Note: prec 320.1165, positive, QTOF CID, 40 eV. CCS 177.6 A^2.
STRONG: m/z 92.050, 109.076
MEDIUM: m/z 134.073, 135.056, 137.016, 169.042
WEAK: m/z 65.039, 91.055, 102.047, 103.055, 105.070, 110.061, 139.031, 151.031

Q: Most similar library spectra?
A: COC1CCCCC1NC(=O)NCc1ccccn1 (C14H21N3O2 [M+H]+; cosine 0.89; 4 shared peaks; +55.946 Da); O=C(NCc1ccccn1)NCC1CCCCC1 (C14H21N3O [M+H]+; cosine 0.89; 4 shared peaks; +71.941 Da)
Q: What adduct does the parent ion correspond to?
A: [M+H]+
Q: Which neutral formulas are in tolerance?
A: C11H21ClF3N3S (-1.4 ppm), C16H18ClN3O2 (+1.5 ppm), C10H22FNO7S (-2.8 ppm), C14H22FNO2S2 (+5.1 ppm), C11H20F3NO4S (+8.5 ppm); 56 CHNOPSFCl formulas within 10 ppm
Q: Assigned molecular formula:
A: C16H18ClN3O2
Q: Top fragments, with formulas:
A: 169.042 C9H10ClO+; 137.016 C8H6Cl+; 135.056 C7H7N2O+; 109.076 C6H9N2+; 92.050 C6H6N+
Q: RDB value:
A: 9
Q: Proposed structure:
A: n1ccccc1CNC(=O)NC(COC)c1ccc(Cl)cc1
